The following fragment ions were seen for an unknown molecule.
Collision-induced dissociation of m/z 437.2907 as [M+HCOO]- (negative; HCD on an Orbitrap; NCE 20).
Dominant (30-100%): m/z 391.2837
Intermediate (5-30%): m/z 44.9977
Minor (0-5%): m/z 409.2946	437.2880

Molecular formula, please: C24H40O4. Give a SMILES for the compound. C1CC2C3C(O)CC4CC(O)CCC4(C)C3CCC2(C)C1C(C)CCC(=O)O. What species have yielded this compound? Homo sapiens.
